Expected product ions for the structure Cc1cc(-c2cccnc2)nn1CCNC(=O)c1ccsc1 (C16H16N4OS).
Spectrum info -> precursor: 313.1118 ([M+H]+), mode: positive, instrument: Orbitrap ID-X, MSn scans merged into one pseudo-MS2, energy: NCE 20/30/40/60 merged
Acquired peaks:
#m/z | intensity | Annotation
82.9949 | 6 | C4H3S+
110.9898 | 90 | C5H3OS+
117.0572 | 4 | 
154.0320 | 100 | C7H8NOS+
160.0868 | 10 | C9H10N3+
186.1026 | 4 | C11H12N3+
313.1117 | 46 | C16H17N4OS+
